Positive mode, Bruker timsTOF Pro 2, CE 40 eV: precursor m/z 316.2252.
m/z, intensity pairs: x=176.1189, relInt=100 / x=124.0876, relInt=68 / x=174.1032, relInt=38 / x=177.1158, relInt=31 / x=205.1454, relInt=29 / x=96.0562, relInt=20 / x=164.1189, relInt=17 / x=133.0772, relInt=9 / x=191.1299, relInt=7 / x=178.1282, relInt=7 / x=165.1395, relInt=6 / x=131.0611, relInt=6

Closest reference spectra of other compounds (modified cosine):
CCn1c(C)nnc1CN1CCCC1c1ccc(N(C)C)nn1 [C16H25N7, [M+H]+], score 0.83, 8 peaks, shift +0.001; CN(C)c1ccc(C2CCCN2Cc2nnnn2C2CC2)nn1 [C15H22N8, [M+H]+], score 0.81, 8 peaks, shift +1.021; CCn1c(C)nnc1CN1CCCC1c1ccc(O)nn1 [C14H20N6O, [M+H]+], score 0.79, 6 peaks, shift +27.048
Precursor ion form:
[M+H]+
Which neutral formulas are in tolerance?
C15H29F4NO (-1.9 ppm), C16H25N7 (+2.5 ppm), C15H30ClN5 (-3.3 ppm), C20H29NO2 (-6.0 ppm); 10 CHNOPSFCl formulas within 10 ppm
Composition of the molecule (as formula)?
C16H25N7
What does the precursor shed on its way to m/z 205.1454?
C5H9N3
RDB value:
8
Substructures:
tertiary amine, pyrrolidine
Annotation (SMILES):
CCn1nnc(C)c1CN1CCCC1c1ccc(N(C)C)nn1
